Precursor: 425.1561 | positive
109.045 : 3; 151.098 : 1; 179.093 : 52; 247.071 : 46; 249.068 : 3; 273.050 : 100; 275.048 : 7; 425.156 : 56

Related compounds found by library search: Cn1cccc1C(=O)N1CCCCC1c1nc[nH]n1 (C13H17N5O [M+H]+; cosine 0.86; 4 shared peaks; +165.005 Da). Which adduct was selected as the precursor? [M+H]+. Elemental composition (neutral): C21H21FN6OS. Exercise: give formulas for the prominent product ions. 273.050 C14H10FN2OS+, 247.071 C13H12FN2S+, 179.093 C8H11N4O+. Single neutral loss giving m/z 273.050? C7H12N4. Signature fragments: 109.045 = fluorobenzyl. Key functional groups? amide, benzene ring, piperidine, thiophene, pyrazole, aryl fluoride. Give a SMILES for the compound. Cc1nn(Cc2ccc(F)cc2)c2sc(C(=O)N3CCCCC3c3nc[nH]n3)cc12. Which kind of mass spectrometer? Bruker timsTOF Pro 2. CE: 20 eV. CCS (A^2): 200.1.
